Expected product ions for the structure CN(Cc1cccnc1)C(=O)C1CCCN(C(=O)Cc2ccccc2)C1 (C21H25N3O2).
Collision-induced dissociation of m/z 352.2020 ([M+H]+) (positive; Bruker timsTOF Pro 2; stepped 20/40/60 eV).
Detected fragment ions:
84.081 0.41 C5H10N+
91.054 0.19 C7H7+
92.051 0.11 C6H6N+
94.065 0.14 C6H8N+
112.076 0.53 C6H10NO+
123.092 0.22 C7H11N2+
234.160 0.14 C13H20N3O+
352.202 1.00 C21H26N3O2+
